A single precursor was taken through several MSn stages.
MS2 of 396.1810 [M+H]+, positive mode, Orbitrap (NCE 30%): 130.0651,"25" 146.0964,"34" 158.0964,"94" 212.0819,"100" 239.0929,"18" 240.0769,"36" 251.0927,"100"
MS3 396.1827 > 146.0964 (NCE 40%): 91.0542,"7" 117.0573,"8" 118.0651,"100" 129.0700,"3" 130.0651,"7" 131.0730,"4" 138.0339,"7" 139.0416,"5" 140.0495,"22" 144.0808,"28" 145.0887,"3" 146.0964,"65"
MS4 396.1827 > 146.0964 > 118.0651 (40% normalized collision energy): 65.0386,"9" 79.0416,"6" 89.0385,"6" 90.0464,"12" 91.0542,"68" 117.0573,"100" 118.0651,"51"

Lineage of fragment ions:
C24H22N5O+ -(C14H10N4O)-> C10H12N+ -(C2H4)-> C8H8N+
1. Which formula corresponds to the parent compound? C24H21N5O
2. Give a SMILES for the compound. O=C(c1cc(-c2cnc3[nH]ccc3c2)ccn1)N1CC2(CCC2)C1c1cccnc1
